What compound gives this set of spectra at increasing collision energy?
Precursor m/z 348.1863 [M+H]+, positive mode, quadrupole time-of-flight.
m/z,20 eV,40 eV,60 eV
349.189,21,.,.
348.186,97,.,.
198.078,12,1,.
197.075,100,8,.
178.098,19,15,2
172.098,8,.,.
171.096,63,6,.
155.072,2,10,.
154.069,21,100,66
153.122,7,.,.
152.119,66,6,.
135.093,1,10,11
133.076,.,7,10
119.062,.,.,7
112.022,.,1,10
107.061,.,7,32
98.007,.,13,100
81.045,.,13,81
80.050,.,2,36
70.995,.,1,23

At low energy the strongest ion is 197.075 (C9H13N2OS+), but at high energy 98.007 (C4H4NS+) outgrows it.
Peak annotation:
197.075 C9H13N2OS+, 178.098 C9H12N3O+, 171.096 C8H15N2S+, 154.069 C8H12NS+, 152.119 C8H14N3+, 135.093 C8H11N2+, 107.061 C6H7N2+, 98.007 C4H4NS+
Top-ranked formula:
C17H25N5OS
Annotated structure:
CC(C)(C)c1nc(CNC(=O)N2CCCCC2c2cn[nH]c2)cs1
